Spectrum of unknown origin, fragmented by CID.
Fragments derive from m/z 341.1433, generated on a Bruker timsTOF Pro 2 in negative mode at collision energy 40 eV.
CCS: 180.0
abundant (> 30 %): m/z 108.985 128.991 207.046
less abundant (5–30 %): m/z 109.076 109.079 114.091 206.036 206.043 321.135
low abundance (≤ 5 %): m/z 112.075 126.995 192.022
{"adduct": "[M-H]-", "neutral_mass": "342.1510", "precursor_ion": "C17H23ClFN2O2-", "neutral_losses": "FH (hydrogen fluoride) to 321.135", "formula": "C17H24ClFN2O2", "smiles": "CC(C)C(NC(=O)N1CCCC(CO)C1)c1ccc(Cl)cc1F", "name": "N-[1-(4-chloro-2-fluorophenyl)-2-methylpropyl]-3-(hydroxymethyl)piperidine-1-carboxamide"}
